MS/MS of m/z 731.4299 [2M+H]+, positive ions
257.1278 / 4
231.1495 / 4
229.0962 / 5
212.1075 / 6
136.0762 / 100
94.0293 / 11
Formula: C22H27N3O2
Precursor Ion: C44H55N6O4+
Fragments: 212.1075 C14H14NO+; 136.0762 C8H10NO+; 94.0293 C5H4NO+
Smiles: COc1ccc2[nH]cc(C3CCN(C(=O)c4cccn4C(C)C)CC3)c2c1
Instrument: Bruker timsTOF Pro 2
Collision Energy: 60 eV
Ccs: 264.0
